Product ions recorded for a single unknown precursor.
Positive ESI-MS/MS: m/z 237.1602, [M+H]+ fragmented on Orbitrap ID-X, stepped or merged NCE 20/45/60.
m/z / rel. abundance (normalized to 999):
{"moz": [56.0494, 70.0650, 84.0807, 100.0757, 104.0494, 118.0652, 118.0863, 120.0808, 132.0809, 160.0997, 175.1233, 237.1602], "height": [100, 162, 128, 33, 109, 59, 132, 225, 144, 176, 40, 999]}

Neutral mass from [M+H]+: 237.1602 - 1.0073 = 236.1529 Da.
Even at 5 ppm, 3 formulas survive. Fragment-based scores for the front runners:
C6H20N8S -1.0 ppm, 30%
C13H20N2O2 +1.9 ppm, 100%
C10H21FN2O3 -3.0 ppm, 42%
C13H20N2O2 was retained as the molecular formula: +1.9 ppm, RDBE 5, best fragment agreement.
Proposed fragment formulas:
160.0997 C10H12N2+, loss of C3H9O2
132.0809 C9H10N+, loss of C4H11NO2
120.0808 C8H10N+, loss of C5H11NO2
118.0863 C5H12NO2+, loss of C8H9N
104.0494 C7H6N+, loss of C6H15NO2
84.0807 C5H10N+, loss of C8H11NO2
70.0650 C4H8N+, loss of C9H13NO2
Final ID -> OCC(O)CN1CCN(c2ccccc2)CC1 | C13H20N2O2
